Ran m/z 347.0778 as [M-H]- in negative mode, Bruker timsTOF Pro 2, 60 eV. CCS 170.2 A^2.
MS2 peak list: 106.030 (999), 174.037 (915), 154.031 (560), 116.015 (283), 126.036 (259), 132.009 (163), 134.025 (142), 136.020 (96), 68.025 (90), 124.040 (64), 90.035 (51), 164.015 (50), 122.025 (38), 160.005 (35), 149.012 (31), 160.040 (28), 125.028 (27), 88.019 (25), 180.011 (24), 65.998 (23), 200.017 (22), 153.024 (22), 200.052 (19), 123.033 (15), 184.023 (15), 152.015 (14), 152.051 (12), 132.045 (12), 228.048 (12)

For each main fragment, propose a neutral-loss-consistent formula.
174.037 C7H6F2NO2-, 164.015 C8H3FNO2-, 154.031 C7H5FNO2-, 136.020 C7H3FNO-, 68.025 C2H2N3-
Give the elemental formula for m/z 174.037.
C7H6F2NO2-
MolecularFormula:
C13H12F4N4O3
Calculate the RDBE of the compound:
8
Which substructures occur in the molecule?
amide; benzene ring
Tentative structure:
CC(C(=O)Nc1ccc(OC(F)F)cc1OC(F)F)n1cncn1
Chemical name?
N-[2,4-bis(difluoromethoxy)phenyl]-2-(1H-1,2,4-triazol-1-yl)propanamide
